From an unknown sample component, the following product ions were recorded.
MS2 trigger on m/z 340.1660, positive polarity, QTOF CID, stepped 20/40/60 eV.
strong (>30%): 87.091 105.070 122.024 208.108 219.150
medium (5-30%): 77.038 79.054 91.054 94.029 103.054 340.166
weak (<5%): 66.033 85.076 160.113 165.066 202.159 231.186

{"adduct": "[M+H]+", "formula": "C19H21N3O3", "smiles": "Cc1ccccc1CC(=O)N1CCN(C(=O)c2ccc(=O)[nH]c2)CC1"}
